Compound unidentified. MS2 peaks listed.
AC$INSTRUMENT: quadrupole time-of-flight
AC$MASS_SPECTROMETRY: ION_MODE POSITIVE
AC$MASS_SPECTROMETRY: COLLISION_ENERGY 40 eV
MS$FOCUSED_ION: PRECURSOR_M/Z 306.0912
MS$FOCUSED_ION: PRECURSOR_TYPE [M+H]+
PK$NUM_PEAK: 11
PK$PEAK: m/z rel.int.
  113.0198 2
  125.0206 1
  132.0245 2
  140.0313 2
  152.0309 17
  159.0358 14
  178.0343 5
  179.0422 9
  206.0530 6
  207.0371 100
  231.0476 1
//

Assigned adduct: [M+H]+. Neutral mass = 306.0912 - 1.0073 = 305.0839 Da.
Formula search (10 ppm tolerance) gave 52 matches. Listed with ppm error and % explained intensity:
C12H9F2N7O +0.8 ppm, 100%
C7H21ClN5O2PS -0.9 ppm, 97%
C9H10F3N7O2 -2.9 ppm, 92%
C9H16ClN7OS +4.5 ppm, 100%
C8H16N7O2PS +5.1 ppm, 100%
Tie-break: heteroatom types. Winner C12H9F2N7O (+0.8 ppm, RDBE 11); runner-up C9H16ClN7OS needs more element kinds.
Fragment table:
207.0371 C10H5F2N2O+, loss of C2H5N5
206.0530 C10H6F2N3+, loss of C2H4N4O
179.0422 C9H5F2N2+, loss of C3H5N5O
178.0343 C9H4F2N2+, loss of C3H6N5O
159.0358 C9H4FN2+, loss of C3H6FN5O
Verdict: O=C(NCc1nnn[nH]1)c1ccn(-c2ccc(F)cc2F)n1 (formula C12H9F2N7O).
